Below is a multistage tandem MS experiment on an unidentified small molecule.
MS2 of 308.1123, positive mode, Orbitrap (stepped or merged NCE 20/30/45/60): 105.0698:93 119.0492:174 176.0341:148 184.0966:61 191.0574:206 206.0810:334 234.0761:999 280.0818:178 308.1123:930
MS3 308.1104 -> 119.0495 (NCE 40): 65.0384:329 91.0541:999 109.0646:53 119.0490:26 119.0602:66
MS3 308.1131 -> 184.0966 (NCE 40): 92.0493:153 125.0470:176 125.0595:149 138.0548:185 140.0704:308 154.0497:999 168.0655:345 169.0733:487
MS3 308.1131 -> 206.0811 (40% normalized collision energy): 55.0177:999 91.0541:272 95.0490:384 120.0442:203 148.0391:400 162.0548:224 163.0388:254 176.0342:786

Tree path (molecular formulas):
C15H18NO6+ -(C7H11NO5)-> C8H7O+
C15H18NO6+ -(C4H6O3)-> C11H12NO3+
- Adduct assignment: [M+H]+
- Provide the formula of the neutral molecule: C15H17NO6
- Inferred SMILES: CCOC(=O)c1cc(-c2c(OC)cc(OC)cc2OC)no1
